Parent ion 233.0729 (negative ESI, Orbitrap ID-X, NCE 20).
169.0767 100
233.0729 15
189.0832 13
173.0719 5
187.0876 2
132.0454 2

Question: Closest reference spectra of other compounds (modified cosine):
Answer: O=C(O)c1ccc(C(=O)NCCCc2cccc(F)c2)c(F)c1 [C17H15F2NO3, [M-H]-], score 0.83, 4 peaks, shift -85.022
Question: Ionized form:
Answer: [M-H]-
Question: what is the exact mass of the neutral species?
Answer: 234.0805
Question: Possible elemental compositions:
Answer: C12H11FN2O2 (-1.2 ppm), C9H15ClF4 (+1.4 ppm), C7H12ClFN6 (+2.5 ppm), C15H10N2O (+3.7 ppm), C14H15ClO (-4.1 ppm); 7 CHNOPSFCl formulas within 5 ppm
Question: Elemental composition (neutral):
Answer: C12H11FN2O2
Question: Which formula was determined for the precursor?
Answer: C12H10FN2O2-
Question: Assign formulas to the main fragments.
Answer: 189.0832 C11H10FN2-, 173.0719 C10H9N2O-, 169.0767 C11H9N2-
Question: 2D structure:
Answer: Cc1cc(C)n(-c2ccc(C(=O)O)cc2F)n1
